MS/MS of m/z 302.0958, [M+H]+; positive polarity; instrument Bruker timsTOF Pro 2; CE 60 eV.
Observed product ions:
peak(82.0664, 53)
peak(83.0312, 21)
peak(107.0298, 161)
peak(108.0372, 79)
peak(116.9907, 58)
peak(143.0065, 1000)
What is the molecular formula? C14H17ClFNO3
Annotated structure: C1C(OC)CN(C(=O)Cc2ccc(F)cc2Cl)C1CO
Give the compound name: 2-(2-chloro-4-fluorophenyl)-1-[(2S,4S)-2-(hydroxymethyl)-4-methoxypyrrolidin-1-yl]ethan-1-one
